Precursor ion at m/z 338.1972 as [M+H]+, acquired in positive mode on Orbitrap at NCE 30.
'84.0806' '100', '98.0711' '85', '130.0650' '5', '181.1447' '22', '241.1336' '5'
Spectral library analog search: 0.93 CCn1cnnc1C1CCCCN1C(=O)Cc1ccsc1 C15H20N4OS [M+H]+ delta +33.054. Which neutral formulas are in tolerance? C11H24F5N5O (-0.5 ppm), C19H23N5O (-1.0 ppm), C11H25ClFN9 (-1.9 ppm); 11 CHNOPSFCl formulas within 5 ppm. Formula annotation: C19H23N5O. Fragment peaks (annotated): 241.1336 C15H17N2O+, 181.1447 C9H17N4+, 130.0650 C9H8N+, 98.0711 C4H8N3+, 84.0806 C5H10N+. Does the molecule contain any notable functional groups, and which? amide; benzene ring; indole; piperidine. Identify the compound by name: 1-[2-(4-ETHYL-4H-1,2,4-TRIAZOL-3-YL)PIPERIDIN-1-YL]-2-(1H-INDOL-3-YL)ETHAN-1-ONE. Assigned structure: CCn1cnnc1C1CCCCN1C(=O)Cc1c[nH]c2ccccc12.
